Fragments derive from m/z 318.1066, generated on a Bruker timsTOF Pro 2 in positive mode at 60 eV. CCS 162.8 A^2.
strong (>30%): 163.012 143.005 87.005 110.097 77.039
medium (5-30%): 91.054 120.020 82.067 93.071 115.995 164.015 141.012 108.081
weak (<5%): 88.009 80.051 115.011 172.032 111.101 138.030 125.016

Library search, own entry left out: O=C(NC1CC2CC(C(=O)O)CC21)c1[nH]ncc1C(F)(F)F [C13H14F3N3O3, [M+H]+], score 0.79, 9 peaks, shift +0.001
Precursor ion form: [M+H]+
Monoisotopic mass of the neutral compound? 317.0987
Formulas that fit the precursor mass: C14H18F2NO3P (+0.3 ppm), C13H14F3N3O3 (+1.9 ppm), C10H19Cl2F2N5 (+2.4 ppm), C10H21ClFN3O3S (+5.4 ppm); 52 CHNOPSFCl formulas within 10 ppm
Molecular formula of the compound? C13H14F3N3O3
Candidate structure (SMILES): O=C(c1[nH]ncc1C(F)(F)F)N1CCC2(C(=O)O)CCCC12
